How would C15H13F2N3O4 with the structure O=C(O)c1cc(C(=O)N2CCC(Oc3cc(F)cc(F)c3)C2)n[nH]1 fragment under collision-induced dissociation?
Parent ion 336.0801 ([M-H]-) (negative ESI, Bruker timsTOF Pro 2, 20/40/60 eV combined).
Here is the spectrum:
89.003	7	C6HO-
109.009	2	C6H2FO-
129.015	100	C6H3F2O-
265.081	14
292.092	19	C14H12F2N3O2-
336.082	8	C15H12F2N3O4-
